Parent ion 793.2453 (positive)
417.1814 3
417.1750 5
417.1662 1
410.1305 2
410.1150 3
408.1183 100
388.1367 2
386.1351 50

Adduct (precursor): [2M+Na]+. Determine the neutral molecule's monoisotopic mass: 385.1274. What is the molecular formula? C19H19N3O6. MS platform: Bruker timsTOF Pro 2. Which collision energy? 20 eV. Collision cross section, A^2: 286.1.
